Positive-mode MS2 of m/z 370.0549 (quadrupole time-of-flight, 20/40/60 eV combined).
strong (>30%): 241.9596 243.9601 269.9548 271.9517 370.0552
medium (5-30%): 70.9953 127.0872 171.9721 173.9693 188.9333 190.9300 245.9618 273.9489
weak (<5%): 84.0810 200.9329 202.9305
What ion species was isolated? [M+H]+. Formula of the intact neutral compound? C16H17Cl2N3OS. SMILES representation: Cc1nc(-c2cc(Cl)ccc2Cl)sc1C(=O)N1CCC(CN)C1. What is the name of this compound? 1-{1-[2-(2,5-dichlorophenyl)-4-methyl-1,3-thiazole-5-carbonyl]pyrrolidin-3-yl}methanamine.
